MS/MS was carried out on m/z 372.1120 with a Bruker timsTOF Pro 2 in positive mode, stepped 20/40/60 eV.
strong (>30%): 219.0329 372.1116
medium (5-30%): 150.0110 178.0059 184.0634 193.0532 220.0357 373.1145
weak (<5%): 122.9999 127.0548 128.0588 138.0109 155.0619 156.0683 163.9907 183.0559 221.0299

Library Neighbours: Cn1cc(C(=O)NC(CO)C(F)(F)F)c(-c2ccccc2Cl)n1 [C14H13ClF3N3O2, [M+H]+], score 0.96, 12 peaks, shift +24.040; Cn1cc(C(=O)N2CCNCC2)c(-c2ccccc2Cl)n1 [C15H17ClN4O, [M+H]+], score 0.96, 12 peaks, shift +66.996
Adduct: [M+H]+
Formula: C19H18ClN3O3
Rdbe: 12
Groups: amide, methoxy, benzene ring, pyrazole, aryl chloride
Smiles: COc1ccc(NC(=O)c2cn(C)nc2-c2ccccc2Cl)cc1OC
